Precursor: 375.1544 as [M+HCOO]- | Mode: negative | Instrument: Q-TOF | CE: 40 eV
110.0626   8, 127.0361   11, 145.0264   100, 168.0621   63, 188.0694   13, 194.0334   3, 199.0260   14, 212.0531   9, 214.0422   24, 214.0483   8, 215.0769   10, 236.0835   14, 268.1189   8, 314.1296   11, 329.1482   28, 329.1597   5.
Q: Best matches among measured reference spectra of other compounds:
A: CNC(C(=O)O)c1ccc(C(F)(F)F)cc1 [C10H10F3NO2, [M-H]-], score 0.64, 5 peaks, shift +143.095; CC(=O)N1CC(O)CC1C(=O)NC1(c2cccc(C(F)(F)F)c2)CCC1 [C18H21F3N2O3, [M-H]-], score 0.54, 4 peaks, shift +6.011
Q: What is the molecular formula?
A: C16H21F3N2O2
Q: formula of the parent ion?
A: C17H22F3N2O4-
Q: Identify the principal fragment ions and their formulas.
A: 329.1482 C16H20F3N2O2-, 168.0621 C9H8F2N-, 145.0264 C7H4F3-
Q: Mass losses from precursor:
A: CH2O2 (formic acid from the adduct) to 329.1482
Q: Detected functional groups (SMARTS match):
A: alcohol, urea, benzene ring, trifluoromethyl
Q: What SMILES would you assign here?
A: CC(NC(=O)NC1CCC(O)CC1)c1ccc(C(F)(F)F)cc1
Q: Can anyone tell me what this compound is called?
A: 3-[(1r,4r)-4-hydroxycyclohexyl]-1-[(1R)-1-[4-(trifluoromethyl)phenyl]ethyl]urea
